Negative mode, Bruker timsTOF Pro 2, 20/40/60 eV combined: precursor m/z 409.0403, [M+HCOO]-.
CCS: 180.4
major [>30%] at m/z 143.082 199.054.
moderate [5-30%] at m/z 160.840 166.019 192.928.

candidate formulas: C14H15Cl2F5O (+0.2 ppm), C14H18Cl2N2O3S (+1.6 ppm), C12H14ClFN4O4S (+3.5 ppm); 162 CHNOPSFCl formulas within 10 ppm
formula: C14H18Cl2N2O3S
groups: amide; alcohol; tertiary amine; benzene ring; piperidine; aryl chloride
smiles: NC(=O)C1(O)CCCN(CC[S+]([O-])c2cc(Cl)ccc2Cl)C1
